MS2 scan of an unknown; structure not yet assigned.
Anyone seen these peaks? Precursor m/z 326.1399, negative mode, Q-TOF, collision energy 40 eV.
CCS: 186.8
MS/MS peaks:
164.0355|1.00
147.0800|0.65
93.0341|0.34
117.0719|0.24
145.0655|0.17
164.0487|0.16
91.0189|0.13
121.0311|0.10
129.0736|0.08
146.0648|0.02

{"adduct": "[M-H]-", "formula": "C19H21NO4", "smiles": "c1cc(C)ccc1CC(CO)CNC(=O)c1ccc2c(c1)OCO2"}
